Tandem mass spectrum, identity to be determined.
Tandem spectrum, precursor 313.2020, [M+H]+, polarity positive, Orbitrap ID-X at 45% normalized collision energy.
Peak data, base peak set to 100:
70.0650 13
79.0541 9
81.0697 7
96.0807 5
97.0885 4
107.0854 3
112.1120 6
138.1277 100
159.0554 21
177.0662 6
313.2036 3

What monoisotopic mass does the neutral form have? 312.1950. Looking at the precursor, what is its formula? C18H25N4O+. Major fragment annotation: 159.0554 C9H7N2O+, 138.1277 C9H16N+, 81.0697 C6H9+, 79.0541 C6H7+, 70.0650 C4H8N+. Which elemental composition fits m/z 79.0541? C6H7+. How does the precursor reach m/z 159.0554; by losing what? C9H18N2. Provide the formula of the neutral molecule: C18H24N4O. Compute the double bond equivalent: 9. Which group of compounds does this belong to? Indazoles. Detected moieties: amide, tertiary amine, benzene ring, piperidine, pyrazole. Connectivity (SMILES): n1(C)nc(C(=O)NC2CC3CCCC(C2)N3C)c2ccccc21.
